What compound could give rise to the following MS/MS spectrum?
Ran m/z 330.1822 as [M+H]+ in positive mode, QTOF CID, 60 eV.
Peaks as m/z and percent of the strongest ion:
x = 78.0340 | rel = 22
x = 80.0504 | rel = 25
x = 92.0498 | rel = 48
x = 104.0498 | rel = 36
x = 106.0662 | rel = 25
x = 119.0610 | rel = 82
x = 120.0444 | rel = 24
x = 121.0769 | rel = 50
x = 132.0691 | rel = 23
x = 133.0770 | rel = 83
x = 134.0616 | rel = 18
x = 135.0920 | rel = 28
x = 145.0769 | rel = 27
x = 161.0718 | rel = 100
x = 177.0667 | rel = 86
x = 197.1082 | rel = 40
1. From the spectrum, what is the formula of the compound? C18H23N3O3
2. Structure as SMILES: CN1C(=O)COC(C(=O)N2CCCC23CCC3)C1c1cccnc1
